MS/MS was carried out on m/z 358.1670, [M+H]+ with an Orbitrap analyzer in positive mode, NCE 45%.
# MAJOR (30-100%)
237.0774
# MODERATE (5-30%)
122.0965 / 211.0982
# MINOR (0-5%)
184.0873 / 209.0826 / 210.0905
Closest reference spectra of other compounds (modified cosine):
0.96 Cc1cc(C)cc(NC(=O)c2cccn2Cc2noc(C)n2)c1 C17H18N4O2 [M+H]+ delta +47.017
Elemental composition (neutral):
C21H19N5O
Identify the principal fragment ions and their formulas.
237.0774 C13H9N4O+; 211.0982 C12H11N4+; 122.0965 C8H12N+
What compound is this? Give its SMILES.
c12ccccn1c(NC(=O)Nc1ccc(C)c(C)c1)c(-c1ccncc1)n2
Molecule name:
1-(3,4-DIMETHYLPHENYL)-3-[2-(PYRIDIN-4-YL)IMIDAZO[1,2-A]PYRIDIN-3-YL]UREA
